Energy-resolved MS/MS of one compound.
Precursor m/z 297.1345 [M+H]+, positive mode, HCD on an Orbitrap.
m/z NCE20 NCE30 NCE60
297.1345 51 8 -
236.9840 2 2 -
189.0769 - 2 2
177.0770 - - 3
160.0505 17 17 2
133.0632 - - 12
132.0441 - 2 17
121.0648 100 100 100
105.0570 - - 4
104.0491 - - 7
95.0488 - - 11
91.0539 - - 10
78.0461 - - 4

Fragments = 160.0505 C8H6N3O+, 133.0632 C7H7N3+, 132.0441 C8H6NO+, 121.0648 C8H9O+, 95.0488 C6H7O+
Formula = C16H16N4O2
Name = N-[(4-METHOXYPHENYL)METHYL]-1-METHYL-1H-1,2,3-BENZOTRIAZOLE-5-CARBOXAMIDE
Smiles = COc1ccc(CNC(=O)c2ccc3c(c2)nnn3C)cc1
